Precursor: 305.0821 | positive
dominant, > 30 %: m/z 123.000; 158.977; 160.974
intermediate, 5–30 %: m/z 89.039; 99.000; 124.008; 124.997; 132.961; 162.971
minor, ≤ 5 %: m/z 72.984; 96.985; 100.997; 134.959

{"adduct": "[M+H]+", "formula": "C13H18Cl2N2O2", "fragments": "158.977 C7H5Cl2+; 124.008 C7H5Cl+; 123.000 C7H4Cl+", "smiles": "COCCN(Cc1cc(Cl)ccc1Cl)C(C)C(N)=O", "name": "2-{[(2,5-dichlorophenyl)methyl](2-methoxyethyl)amino}propanamide", "instrument": "Bruker timsTOF Pro 2", "collision_energy": "60 eV", "ccs": "163.1"}
